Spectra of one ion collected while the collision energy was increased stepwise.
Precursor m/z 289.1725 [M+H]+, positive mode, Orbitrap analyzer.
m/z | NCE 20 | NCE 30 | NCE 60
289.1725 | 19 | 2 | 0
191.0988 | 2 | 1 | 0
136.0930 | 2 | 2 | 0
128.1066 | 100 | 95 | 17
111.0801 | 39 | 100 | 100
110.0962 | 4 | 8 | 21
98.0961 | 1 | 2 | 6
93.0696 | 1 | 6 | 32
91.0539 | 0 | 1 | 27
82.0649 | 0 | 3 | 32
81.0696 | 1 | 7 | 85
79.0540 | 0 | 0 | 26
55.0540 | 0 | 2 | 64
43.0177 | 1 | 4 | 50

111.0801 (C7H11O+) becomes the base peak at high energy, while 128.1066 (C7H14NO+) holds that role at low energy.
FRAGMENTS: 128.1066 C7H14NO+; 111.0801 C7H11O+; 110.0962 C7H12N+; 93.0696 C7H9+; 91.0539 C7H7+; 82.0649 C5H8N+; 81.0696 C6H9+; 79.0540 C6H7+
FORMULA: C14H22F2N2O2
SMILES: O=C(NC1CCC(F)(F)CC1)NC1CC12CCOCC2
